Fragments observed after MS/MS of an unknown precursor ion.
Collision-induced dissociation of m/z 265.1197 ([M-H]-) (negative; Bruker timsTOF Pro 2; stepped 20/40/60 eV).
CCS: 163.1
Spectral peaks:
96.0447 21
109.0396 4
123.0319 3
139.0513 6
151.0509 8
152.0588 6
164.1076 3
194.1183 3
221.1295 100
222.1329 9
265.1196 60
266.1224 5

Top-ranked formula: C13H18N2O4. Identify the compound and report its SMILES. Cc1noc(C)c1C(=O)N1CC(C)C(C)(C(=O)O)C1.
